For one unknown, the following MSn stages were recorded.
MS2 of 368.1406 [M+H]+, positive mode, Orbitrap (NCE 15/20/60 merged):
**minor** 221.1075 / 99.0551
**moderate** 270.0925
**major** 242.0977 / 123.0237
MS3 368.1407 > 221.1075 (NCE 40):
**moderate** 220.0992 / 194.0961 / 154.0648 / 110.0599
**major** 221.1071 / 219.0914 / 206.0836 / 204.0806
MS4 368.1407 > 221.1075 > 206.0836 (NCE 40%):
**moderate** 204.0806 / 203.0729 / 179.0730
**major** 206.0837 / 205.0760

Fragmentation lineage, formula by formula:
C20H19FN3O3+ -(C5H6FNO3)-> C15H13N2+ -(CH3)-> C14H10N2+
- Which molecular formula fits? C20H18FN3O3
- Propose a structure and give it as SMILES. c1(C(=O)NC(Cc2ccccc2)C(=O)Nc2cc(C)on2)ccccc1F
